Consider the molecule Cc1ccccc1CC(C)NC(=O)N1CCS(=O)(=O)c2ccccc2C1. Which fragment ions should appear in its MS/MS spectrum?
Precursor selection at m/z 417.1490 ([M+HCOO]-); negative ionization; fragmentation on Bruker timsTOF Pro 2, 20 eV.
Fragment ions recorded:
BEGIN PEAKS
132.082 / 178
196.044 / 638
307.181 / 122
371.143 / 1000
END PEAKS
